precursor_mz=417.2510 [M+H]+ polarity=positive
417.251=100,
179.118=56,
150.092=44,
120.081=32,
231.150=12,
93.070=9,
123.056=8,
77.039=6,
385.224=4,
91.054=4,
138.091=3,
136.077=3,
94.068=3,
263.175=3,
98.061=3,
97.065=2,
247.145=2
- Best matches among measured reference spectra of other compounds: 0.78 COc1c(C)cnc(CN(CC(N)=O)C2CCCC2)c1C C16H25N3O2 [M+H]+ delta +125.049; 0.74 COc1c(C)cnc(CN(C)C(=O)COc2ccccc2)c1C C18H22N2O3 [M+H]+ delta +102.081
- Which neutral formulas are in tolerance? C22H32N4O4 (+3.3 ppm), C16H33N8O3P (+5.8 ppm), C24H39Cl2F (+5.9 ppm), C22H35F3N2S (-8.6 ppm); 71 CHNOPSFCl formulas within 10 ppm
- Which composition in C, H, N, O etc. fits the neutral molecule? C22H32N4O4
- What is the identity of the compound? 4-methoxy-2-({4-methoxy-4-[3-(oxan-4-yl)-1,2,4-oxadiazol-5-yl]piperidin-1-yl}methyl)-3,5-dimethylpyridine
- Deduced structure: COc1c(C)cnc(CN2CCC(OC)(c3nc(C4CCOCC4)no3)CC2)c1C
- Which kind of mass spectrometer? Bruker timsTOF Pro 2
- Energy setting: stepped 20/40/60 eV
- Collision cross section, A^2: 213.4
